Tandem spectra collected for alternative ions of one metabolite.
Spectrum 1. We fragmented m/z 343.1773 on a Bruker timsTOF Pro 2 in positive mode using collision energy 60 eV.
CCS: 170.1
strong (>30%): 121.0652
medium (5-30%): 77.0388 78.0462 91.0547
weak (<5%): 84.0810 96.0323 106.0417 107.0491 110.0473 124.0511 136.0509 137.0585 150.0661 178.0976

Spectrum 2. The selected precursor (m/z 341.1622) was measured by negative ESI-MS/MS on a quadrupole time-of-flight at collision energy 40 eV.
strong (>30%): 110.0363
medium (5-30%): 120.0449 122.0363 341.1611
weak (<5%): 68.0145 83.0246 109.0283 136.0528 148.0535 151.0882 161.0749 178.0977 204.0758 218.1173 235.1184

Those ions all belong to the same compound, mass 342.1700 from 343.1773 as [M+H]+; 342.1695 from 341.1622 as [M-H]-.
Formula: C18H22N4O3
Fragments: from the [M+H]+ precursor, 124.0511 C5H6N3O+, 121.0652 C8H9O+, 91.0547 C7H7+, 78.0462 C6H6+, 77.0388 C6H5+
Smiles: COc1ccc(CNC(=O)C2CCN(c3cc(O)ncn3)CC2)cc1
